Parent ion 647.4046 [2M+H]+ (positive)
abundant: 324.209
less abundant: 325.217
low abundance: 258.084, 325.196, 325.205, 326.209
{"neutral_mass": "323.1998", "formula": "C20H25N3O", "instrument": "Bruker timsTOF Pro 2", "collision_energy": "20 eV", "ccs": "263.3"}
